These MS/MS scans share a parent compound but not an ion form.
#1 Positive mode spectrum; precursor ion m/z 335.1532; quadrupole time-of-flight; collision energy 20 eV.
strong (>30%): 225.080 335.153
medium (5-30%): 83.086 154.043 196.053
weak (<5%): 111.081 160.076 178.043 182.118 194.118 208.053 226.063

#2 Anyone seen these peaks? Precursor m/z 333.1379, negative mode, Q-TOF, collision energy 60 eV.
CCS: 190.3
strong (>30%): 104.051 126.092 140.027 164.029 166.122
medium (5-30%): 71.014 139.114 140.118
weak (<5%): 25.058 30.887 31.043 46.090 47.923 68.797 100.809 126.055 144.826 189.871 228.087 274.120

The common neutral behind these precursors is 334.1459 from 335.1532 as [M+H]+; 334.1452 from 333.1379 as [M-H]-.
1. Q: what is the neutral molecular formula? C18H23ClN2O2
2. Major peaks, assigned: from the [M-H]- precursor, 166.122 C10H16NO-; 140.027 C7H7ClN-; 139.114 C9H15O-; 126.092 C7H12NO-; 104.051 C7H6N-
3. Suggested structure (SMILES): Cc1ccc(Cl)c(NC(=O)C2CN(C(=O)C3CCCCC3)C2)c1
